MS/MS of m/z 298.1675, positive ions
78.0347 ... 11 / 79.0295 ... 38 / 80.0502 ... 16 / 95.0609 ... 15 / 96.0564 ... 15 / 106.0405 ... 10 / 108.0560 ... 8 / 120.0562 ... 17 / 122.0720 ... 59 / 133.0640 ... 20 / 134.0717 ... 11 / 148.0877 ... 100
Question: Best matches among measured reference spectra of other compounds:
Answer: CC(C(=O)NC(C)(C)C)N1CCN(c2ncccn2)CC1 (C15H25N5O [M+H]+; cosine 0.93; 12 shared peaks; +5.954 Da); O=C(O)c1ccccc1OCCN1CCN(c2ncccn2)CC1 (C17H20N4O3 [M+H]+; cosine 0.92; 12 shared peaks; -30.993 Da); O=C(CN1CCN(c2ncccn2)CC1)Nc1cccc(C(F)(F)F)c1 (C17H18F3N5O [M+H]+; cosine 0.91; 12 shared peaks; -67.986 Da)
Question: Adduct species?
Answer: [M+H]+
Question: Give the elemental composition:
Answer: C16H19N5O
Question: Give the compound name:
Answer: N-phenyl-2-[4-(pyrimidin-2-yl)piperazin-1-yl]acetamide
Question: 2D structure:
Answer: n1cccnc1N1CCN(CC(=O)Nc2ccccc2)CC1
Question: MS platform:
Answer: Bruker timsTOF Pro 2
Question: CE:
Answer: 60 eV
